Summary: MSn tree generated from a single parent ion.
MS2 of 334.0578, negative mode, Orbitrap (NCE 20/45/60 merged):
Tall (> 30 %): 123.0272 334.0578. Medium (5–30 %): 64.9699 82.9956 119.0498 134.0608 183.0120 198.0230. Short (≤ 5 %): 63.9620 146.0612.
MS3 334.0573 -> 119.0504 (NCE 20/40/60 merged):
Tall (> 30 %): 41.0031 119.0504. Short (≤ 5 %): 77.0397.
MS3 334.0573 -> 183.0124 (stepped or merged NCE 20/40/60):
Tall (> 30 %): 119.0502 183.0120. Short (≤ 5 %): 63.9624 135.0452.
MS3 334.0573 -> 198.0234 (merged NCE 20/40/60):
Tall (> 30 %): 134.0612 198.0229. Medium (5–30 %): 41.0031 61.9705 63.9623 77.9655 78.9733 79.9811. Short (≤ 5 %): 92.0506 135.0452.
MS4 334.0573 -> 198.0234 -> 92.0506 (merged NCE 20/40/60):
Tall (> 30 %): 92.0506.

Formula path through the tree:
C16H16NO3S2- -(C8H9NO2S2)-> C8H7O-
C16H16NO3S2- -(C8H9NS)-> C8H7O3S-
C16H16NO3S2- -(C8H8S)-> C8H8NO3S-
How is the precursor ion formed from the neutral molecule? [M-H]-
Assigned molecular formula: C16H17NO3S2
Structure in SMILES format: CC(=O)c1cccc(S(=O)(=O)NCC2(c3cccs3)CC2)c1
